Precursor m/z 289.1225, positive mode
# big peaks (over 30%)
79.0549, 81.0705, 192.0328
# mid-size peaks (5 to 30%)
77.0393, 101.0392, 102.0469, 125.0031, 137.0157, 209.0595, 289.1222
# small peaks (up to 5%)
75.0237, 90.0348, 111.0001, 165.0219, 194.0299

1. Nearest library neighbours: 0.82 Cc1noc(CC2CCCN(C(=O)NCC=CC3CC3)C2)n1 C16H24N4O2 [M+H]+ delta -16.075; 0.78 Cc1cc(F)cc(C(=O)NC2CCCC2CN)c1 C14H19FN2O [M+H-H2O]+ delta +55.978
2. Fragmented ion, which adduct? [M+H]+
3. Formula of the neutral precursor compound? C15H17ClN4
4. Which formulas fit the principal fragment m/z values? 209.0595 C9H10ClN4+, 192.0328 C9H7ClN3+, 81.0705 C6H9+, 79.0549 C6H7+, 77.0393 C6H5+
5. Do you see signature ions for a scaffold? 77.0393 = phenyl
6. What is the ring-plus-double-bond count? 9
7. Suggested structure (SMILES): Clc1ccc(-n2ncc(CNC3CCC4CC43)n2)cc1
8. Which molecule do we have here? N-{[2-(4-chlorophenyl)-2H-1,2,3-triazol-4-yl]methyl}bicyclo[3.1.0]hexan-2-amine
9. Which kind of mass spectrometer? Bruker timsTOF Pro 2
10. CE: stepped 20/40/60 eV
11. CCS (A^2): 175.6
